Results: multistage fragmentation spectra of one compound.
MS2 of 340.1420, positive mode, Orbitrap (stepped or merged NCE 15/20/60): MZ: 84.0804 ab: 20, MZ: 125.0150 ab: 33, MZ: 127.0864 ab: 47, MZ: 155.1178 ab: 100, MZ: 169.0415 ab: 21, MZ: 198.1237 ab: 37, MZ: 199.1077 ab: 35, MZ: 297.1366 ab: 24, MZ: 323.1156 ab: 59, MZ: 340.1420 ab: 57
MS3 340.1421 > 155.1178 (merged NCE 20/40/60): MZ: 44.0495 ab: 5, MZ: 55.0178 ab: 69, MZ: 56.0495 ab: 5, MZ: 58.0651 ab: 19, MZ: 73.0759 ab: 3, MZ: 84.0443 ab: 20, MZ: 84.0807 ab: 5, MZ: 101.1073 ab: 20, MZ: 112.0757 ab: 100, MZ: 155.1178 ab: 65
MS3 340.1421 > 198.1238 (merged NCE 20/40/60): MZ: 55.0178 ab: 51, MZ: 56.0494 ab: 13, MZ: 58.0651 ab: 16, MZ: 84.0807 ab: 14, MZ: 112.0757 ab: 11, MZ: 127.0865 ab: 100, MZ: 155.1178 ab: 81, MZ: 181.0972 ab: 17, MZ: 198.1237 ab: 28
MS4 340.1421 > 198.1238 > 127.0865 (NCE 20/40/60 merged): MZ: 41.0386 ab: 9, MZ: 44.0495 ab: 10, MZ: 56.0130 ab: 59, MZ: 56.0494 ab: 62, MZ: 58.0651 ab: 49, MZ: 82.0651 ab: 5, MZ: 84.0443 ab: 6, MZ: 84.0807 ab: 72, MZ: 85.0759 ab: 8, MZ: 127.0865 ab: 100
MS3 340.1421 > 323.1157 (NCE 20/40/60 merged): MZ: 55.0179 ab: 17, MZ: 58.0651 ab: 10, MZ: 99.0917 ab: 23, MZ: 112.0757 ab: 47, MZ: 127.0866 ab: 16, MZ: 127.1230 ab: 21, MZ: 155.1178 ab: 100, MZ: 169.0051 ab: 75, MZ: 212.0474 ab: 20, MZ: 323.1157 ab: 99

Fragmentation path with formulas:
C16H23ClN3O3+ -(C8H8ClNO2)-> C8H15N2O+
C16H23ClN3O3+ -(C7H7ClO)-> C9H16N3O2+ -(C3H5NO)-> C6H11N2O+
C16H23ClN3O3+ -(H3N)-> C16H20ClN2O3+
- Which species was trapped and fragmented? [M+H]+
- what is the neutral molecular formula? C16H22ClN3O3
- Canonical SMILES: Cc1cc(Cl)ccc1OC(C)C(=O)N1CCCN(C(N)=O)CC1
